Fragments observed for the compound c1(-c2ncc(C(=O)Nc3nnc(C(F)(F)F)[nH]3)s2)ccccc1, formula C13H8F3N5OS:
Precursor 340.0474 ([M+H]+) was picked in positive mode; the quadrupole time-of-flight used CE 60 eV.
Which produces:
77.0389	117
91.0103	174
104.0498	376
121.0108	219
159.0115	875
160.0209	172
162.0376	999
179.0188	188
CCS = 172.8
